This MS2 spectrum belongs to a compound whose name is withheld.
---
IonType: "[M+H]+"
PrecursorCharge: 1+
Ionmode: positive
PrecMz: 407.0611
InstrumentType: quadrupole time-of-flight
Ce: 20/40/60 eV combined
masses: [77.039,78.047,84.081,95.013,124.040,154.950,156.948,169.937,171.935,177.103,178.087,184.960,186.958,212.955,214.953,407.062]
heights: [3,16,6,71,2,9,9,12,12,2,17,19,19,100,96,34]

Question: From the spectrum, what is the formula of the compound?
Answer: C18H19BrN2O4
Question: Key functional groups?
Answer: amide; methoxy; benzene ring; piperidine; furan; aryl bromide
Question: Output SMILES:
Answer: C1CN(C(=O)c2ccoc2)CCC1NC(=O)c1cc(OC)ccc1Br
Question: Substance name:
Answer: 2-bromo-N-[1-(furan-3-carbonyl)piperidin-4-yl]-5-methoxybenzamide
